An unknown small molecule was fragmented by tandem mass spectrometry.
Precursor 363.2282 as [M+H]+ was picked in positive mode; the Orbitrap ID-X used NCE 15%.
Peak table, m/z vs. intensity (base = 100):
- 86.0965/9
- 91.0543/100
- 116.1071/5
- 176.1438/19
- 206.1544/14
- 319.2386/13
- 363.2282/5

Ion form [M+H]+; neutral M computed as 363.2282 - 1.0073 = 362.2209.
Neutral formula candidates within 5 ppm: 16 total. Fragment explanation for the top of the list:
C13H30N8O2S -0.9 ppm, 100%
C20H30N2O4 +1.0 ppm, 100%
C18H32F2N2OS +1.6 ppm, 92%
C14H31N6O3P +3.9 ppm, 92%
Result: C20H30N2O4 (+1.0 ppm, RDBE 7). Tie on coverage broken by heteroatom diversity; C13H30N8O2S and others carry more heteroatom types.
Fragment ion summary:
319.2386 C19H31N2O2+, loss of carbon dioxide (CO2)
206.1544 C13H20NO+, loss of C7H11NO3
176.1438 C12H18N+, loss of C8H13NO4
91.0543 C7H7+, loss of C13H24N2O4; benzyl/tropylium
86.0965 C5H12N+, loss of C15H19NO4; leucine/isoleucine immonium
Putative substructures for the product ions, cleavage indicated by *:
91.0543 *Cc1ccccc1
Answer: Z-Ile-Leu-aldehyde; C20H30N2O4; CCC(C)C(NC(=O)OCc1ccccc1)C(=O)NC(C=O)CC(C)C
